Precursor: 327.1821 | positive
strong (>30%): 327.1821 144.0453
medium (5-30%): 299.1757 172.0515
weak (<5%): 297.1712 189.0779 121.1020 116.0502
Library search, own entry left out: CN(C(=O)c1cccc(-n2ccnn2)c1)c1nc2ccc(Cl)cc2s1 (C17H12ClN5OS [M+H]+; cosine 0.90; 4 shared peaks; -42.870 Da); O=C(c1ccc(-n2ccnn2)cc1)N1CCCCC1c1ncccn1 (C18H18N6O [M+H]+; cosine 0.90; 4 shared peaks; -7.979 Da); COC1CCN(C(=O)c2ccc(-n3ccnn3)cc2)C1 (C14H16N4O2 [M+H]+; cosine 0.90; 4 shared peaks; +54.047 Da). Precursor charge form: [M+H]+. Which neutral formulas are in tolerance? C18H22N4O2 (+1.7 ppm), C14H27FO7 (+2.3 ppm), C16H27N2O3P (-3.4 ppm), C13H22F4N4O (+5.7 ppm), C13H20F2N8 (-9.4 ppm); 34 CHNOPSFCl formulas within 10 ppm. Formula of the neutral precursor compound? C18H22N4O2. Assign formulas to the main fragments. 172.0515 C9H6N3O+, 144.0453 C9H6NO+. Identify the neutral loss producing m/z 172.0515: C9H17NO. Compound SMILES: O=C(c1ccc(-n2ccnn2)cc1)N1CCCC1C1CCOCC1. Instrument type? Bruker timsTOF Pro 2. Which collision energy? 20 eV. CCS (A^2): 181.2.
